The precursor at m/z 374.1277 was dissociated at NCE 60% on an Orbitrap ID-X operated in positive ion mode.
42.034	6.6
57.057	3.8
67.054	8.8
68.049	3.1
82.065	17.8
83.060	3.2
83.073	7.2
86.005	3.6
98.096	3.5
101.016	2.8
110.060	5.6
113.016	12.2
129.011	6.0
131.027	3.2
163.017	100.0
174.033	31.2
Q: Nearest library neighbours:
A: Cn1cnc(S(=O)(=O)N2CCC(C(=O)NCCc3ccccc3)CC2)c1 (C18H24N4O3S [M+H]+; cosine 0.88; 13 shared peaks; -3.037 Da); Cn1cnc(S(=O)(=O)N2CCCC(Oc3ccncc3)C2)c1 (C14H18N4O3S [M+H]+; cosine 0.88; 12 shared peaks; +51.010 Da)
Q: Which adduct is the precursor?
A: [M+H]+
Q: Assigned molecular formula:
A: C17H19N5O3S
Q: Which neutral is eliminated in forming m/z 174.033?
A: C12H12N2O
Q: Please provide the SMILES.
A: Cn1cnc(S(=O)(=O)N2CCC(C(=O)Nc3cccc(C#N)c3)CC2)c1
